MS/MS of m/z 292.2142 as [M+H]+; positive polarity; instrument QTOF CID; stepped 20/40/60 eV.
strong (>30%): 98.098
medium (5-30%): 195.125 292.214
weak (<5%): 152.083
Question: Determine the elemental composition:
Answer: C15H25N5O
Question: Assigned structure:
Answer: COc1ccnc(N2CCN(CC3CCNCC3)CC2)n1
